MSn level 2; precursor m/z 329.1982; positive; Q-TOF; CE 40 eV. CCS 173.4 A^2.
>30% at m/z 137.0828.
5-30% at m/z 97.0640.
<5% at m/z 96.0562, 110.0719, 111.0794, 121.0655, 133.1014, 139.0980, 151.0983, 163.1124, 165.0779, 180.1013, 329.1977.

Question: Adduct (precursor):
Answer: [M+H]+
Question: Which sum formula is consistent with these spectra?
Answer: C18H24N4O2
Question: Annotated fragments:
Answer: 137.0828 C6H9N4+; 110.0719 C5H8N3+
Question: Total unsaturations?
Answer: 9
Question: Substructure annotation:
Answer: amide, benzene ring
Question: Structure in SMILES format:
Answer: Cc1ccc(C(C)C)cc1OCC(=O)N1CCn2c(C)nnc2C1
